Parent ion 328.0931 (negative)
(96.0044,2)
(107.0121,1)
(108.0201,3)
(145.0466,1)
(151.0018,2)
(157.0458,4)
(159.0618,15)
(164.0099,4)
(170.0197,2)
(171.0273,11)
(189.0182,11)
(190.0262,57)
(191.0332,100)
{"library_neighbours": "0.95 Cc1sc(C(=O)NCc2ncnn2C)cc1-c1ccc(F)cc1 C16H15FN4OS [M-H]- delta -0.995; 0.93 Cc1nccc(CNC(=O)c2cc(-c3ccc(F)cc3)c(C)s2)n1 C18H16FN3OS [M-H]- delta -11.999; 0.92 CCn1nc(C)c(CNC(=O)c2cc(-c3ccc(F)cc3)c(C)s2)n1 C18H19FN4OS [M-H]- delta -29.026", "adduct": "[M-H]-", "formula": "C17H16FN3OS", "fragments": "191.0332 C11H8FS-; 190.0262 C11H7FS-; 189.0182 C11H6FS-; 171.0273 C11H7S-", "groups": "amide; benzene ring; thiophene; pyrazole; aryl fluoride", "smiles": "CCn1cc(NC(=O)c2cc(-c3ccc(F)cc3)c(C)s2)cn1", "instrument": "Bruker timsTOF Pro 2", "collision_energy": "40 eV", "ccs": "187.4"}
